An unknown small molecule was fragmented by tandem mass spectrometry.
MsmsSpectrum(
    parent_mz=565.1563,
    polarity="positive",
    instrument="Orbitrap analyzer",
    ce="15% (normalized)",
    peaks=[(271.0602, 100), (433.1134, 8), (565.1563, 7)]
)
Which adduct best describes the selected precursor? [M+H]+
Monoisotopic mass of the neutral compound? 564.1479
Which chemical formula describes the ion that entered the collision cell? C26H29O14+
State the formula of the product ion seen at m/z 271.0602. C15H11O5+
What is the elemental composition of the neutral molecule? C26H28O14
RDBE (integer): 13
Compound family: Phenylpropanoids and polyketides > Flavonoids > Flavonoid glycosides
Anyone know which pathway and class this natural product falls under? Shikimates and Phenylpropanoids / Flavonoids / Flavones
In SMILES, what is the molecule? C1(Oc2cc(O)c3c(=O)cc(-c4ccc(O)cc4)oc3c2)OC(CO)C(O)C(O)C1OC1OCC(O)(CO)C1O
What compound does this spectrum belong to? apiin
